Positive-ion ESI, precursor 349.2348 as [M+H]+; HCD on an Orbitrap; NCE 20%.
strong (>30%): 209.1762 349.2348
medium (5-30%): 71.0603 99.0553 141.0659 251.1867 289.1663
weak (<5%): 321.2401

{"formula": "C17H28N6O2", "smiles": "CCCCCn1nc(C)c(C=NNC(=O)CC2NCCNC2=O)c1C"}
